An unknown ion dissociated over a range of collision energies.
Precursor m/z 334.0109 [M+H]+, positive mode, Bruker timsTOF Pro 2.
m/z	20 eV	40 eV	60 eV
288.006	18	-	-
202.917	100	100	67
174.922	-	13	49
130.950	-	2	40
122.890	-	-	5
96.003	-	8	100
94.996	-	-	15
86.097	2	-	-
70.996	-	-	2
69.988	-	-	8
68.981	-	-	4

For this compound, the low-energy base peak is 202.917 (C6H4BrOS+) and the high-energy base peak is 96.003 (C5H4S+).
1. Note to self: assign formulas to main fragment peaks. 288.006 C11H15BrNOS+, 202.917 C6H4BrOS+, 174.922 C5H4BrS+, 96.003 C5H4S+, 94.996 C5H3S+
2. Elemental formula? C12H16BrNO3S
3. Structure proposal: CCC(C)C(NC(=O)c1cc(C)sc1Br)C(=O)O
